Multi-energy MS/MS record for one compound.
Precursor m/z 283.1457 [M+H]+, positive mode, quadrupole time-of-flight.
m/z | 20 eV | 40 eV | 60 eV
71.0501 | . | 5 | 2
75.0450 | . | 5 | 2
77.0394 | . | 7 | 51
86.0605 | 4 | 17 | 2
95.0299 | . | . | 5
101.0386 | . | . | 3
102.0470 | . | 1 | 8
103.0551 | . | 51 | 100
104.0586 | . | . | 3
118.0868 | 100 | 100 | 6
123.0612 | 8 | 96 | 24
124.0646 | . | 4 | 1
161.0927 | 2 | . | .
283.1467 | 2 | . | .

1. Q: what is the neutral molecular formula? C14H19FN2O3
2. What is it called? 1-[(1R)-1-(4-fluorophenyl)ethyl]-3-[(3RS,4RS)-4-methoxyoxolan-3-yl]urea
3. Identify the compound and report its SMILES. COC1COCC1NC(=O)NC(C)c1ccc(F)cc1
